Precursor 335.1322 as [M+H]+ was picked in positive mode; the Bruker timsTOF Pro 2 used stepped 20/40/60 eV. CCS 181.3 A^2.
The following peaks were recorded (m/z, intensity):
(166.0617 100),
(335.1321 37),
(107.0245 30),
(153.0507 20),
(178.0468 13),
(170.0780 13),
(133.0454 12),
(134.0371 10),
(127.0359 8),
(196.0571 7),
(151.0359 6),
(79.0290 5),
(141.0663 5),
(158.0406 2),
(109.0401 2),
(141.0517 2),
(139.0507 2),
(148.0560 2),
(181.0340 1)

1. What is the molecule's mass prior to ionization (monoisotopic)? 334.1241
2. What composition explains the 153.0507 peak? C9H7F2+
3. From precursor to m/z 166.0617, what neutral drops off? C9H9F2N
4. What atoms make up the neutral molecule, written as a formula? C16H16F2N4O2
5. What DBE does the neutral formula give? 10
6. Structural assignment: COCc1cc(NC(=O)N2CCc3c(F)cc(F)cc3C2)ncn1
